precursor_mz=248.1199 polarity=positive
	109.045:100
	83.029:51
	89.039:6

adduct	[M+H]+
formula	C13H14FN3O
fragments	109.045 C7H6F+, 89.039 C7H5+
diagnostic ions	109.045 = fluorobenzyl
smiles	Fc1ccc(CNCc2noc(C3CC3)n2)cc1
instrument	Bruker timsTOF Pro 2
collision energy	60 eV
ccs	160.5
